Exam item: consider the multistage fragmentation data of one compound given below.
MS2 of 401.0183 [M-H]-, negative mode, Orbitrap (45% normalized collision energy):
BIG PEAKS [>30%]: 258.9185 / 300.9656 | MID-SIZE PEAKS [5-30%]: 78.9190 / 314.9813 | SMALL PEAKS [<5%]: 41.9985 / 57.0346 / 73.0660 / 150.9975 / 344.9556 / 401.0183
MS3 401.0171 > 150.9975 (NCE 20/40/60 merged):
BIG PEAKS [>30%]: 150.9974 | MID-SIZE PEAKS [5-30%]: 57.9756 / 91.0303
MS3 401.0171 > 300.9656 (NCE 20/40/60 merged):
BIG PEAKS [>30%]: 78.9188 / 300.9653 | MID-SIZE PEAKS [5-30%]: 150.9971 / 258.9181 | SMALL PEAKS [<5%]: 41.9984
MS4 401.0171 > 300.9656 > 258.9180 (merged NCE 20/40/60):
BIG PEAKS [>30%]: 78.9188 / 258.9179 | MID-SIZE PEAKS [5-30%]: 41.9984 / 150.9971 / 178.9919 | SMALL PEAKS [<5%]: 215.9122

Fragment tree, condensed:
C15H18BrN2O4S- -(C9H15BrO3)-> C6H3N2OS-
C15H18BrN2O4S- -(C5H8O2)-> C10H10BrN2O2S- -(C3H6)-> C7H4BrN2O2S-
State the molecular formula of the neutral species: C15H19BrN2O4S. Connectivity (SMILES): Cc1c(Br)sc2[nH]c(=O)n(C(C)(C)C(=O)OC(C)(C)C)c(=O)c12.
